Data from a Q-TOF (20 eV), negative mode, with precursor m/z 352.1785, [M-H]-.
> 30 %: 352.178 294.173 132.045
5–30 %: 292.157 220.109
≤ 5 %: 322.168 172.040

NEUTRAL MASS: 353.1852
FORMULA: C19H23N5O2
SMILES: CC(C)c1nc2n(n1)CCCC2NC(=O)COc1ccc(CC#N)cc1
